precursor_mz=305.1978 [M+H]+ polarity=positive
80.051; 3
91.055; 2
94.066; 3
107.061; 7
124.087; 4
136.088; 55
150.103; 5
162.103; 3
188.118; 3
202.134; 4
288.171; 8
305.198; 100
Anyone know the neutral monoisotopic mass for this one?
304.1899
Formula:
C16H24N4O2
The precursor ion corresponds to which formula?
C16H25N4O2+
Key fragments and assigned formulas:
288.171 C16H22N3O2+; 202.134 C12H16N3+; 150.103 C8H12N3+; 136.088 C7H10N3+; 107.061 C6H7N2+
Functional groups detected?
amide, piperidine, pyrimidine
What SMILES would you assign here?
Cc1cnc(N2CCC(C3OCCC3C(N)=O)CC2)nc1C
Instrument:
Bruker timsTOF Pro 2
Energy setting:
20/40/60 eV combined
CCS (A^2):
170.3
